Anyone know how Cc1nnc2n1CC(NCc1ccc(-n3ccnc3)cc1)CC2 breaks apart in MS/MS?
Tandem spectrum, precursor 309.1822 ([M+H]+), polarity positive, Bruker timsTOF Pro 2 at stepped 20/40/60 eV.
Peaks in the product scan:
<masses>90.047 103.055 130.065 136.088 142.052 156.068 157.076 309.182</masses>
<heights>2 13 36 2 2 2 100 59</heights>
Ion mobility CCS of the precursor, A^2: 167.8
